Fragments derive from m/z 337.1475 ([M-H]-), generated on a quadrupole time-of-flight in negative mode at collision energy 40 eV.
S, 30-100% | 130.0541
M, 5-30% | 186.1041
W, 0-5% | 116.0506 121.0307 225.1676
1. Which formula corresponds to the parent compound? C19H19FN4O
2. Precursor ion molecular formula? C19H18FN4O-
3. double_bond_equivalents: 12
4. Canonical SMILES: Cc1nn(-c2ccccc2)c(C)c1NC(=O)NCc1ccc(F)cc1
